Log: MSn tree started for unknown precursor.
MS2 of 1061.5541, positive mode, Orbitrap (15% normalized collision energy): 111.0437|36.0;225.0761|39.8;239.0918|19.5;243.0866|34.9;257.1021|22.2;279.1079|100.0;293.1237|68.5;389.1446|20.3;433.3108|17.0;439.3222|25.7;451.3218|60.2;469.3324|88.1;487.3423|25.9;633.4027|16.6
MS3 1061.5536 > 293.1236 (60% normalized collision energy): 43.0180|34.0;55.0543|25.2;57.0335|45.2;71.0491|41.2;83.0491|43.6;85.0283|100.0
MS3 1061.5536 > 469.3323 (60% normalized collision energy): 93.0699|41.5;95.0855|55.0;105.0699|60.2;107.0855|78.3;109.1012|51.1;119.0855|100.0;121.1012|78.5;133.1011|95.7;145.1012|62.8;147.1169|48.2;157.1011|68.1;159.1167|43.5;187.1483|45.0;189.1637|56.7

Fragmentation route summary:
C52H85O22+ -(C40H64O14)-> C12H21O8+
C52H85O22+ -(C22H40O18)-> C30H45O4+
Precursor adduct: [M+H]+. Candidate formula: C52H84O22. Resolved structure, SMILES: CC1OC(OC2C(O)COC(OC3C(C)OC(OC4C(OC(=O)C56CCC(C)(C)CC5C5=CCC7C8(C)CC(O)C(O)C(C)(CO)C8C(O)CC7(C)C5(C)CC6)OCC(O)C4O)C(O)C3O)C2O)C(O)C(O)C1O.
